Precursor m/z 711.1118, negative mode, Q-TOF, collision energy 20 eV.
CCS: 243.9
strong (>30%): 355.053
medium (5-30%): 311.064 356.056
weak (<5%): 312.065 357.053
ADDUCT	[2M-H]-
NEUTRAL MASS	356.0598
FORMULA	C15H17ClN2O4S
